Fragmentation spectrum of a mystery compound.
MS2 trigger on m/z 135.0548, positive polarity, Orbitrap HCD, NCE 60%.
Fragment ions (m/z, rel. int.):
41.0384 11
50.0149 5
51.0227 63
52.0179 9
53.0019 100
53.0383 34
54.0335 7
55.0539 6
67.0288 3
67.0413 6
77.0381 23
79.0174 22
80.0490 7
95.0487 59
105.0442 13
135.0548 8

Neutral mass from [M+H-H2O]+: 135.0548 + 17.0033 = 152.0581 Da.
With 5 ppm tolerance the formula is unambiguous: C7H8N2O2 (-3.2 ppm, RDBE 5).
Interpretation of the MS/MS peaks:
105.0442 C6H5N2+, loss of formaldehyde (CH2O)
41.0384 C3H5+, loss of C4H2N2O
Fragment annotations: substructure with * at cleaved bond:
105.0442 *c1cc2n(n1)CCC2
Formula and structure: C7H8N2O2; O=C(O)c1cc2n(n1)CCC2
